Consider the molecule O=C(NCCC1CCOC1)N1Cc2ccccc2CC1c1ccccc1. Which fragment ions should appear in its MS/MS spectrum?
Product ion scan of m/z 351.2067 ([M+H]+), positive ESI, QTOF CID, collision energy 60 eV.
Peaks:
strong (>30%): 115.0545 [C9H7+] 178.0781 [C14H10+]
medium (5-30%): 91.0547 [C7H7+] 165.0703 193.1015 [C15H13+]
weak (<5%): 103.0547 [C8H7+] 118.0655 [C8H8N+] 130.0656 [C9H8N+] 191.0861 [C15H11+] 192.0936 [C15H12+]
